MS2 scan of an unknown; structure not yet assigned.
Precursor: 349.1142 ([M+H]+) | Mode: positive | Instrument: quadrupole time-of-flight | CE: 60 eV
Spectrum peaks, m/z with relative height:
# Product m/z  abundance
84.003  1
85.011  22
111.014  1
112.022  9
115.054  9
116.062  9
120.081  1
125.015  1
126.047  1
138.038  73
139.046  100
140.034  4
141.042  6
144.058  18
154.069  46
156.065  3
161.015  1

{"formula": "C18H21ClN2OS", "smiles": "CC(C)c1nc(C(C)NC(=O)C2CC2c2cccc(Cl)c2)cs1", "name": "2-(3-chlorophenyl)-N-{1-[2-(propan-2-yl)-1,3-thiazol-4-yl]ethyl}cyclopropane-1-carboxamide"}
